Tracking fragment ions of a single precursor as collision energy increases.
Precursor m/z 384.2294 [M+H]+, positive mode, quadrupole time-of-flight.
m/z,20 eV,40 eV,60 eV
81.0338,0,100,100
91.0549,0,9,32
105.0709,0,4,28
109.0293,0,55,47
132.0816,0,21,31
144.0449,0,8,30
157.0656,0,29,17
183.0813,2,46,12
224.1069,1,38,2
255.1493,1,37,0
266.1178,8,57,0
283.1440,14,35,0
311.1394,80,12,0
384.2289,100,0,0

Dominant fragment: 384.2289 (C22H30N3O3+) at low energy, 81.0338 (C5H5O+) at high energy.
{"fragments": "311.1394 C18H19N2O3+, 283.1440 C17H19N2O2+, 266.1178 C17H16NO2+, 255.1493 C16H19N2O+, 224.1069 C15H14NO+, 157.0656 C11H9O+, 144.0449 C9H6NO+, 132.0816 C9H10N+", "formula": "C22H29N3O3", "smiles": "CCN(CC)Cc1ccc(C(=O)N2CCCNC(=O)C2Cc2ccccc2)o1"}
